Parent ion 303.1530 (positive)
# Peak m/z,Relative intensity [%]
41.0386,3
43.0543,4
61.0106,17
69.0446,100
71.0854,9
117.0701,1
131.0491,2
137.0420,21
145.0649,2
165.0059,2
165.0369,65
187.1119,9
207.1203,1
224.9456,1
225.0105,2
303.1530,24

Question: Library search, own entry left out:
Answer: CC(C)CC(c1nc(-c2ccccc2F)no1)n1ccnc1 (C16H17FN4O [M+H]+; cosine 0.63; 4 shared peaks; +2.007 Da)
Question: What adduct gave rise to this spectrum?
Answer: [M+H]+
Question: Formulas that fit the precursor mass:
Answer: C17H22N2OS (+1.5 ppm), C14H23FN2O2S (-2.3 ppm), C16H24ClFO2 (+2.8 ppm), C15H24FO3P (+3.4 ppm); 17 CHNOPSFCl formulas within 5 ppm
Question: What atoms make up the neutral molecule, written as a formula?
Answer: C17H22N2OS
Question: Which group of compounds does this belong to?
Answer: Benzenoids > Phenol ethers
Question: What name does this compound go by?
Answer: Neticonazole
Question: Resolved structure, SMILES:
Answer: C(CCCC)Oc1ccccc1C(=CSC)n1ccnc1
Question: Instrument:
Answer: Orbitrap ID-X
Question: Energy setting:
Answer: NCE 20
